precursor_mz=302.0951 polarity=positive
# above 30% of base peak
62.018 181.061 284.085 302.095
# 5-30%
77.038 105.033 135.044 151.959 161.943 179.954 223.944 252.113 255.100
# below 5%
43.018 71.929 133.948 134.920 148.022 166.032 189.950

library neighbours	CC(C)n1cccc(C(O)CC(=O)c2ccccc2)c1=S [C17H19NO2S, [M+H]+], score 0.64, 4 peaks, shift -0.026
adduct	[M+H]+
formula	C15H15N3O2S
fragments	284.085 C15H14N3OS+; 255.100 C14H13N3O2+; 105.033 C7H5O+; 77.038 C6H5+; 43.018 C2H3O+
neutral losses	H2O (water) to 284.085
rdbe	10
smiles	CSc1ccccc1NC(=O)c1cc2c(nn1)CCOC2
name	N-[2-(methylsulfanyl)phenyl]-5H,7H,8H-pyrano[4,3-c]pyridazine-3-carboxamide
instrument	Orbitrap ID-X
collision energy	NCE 30%
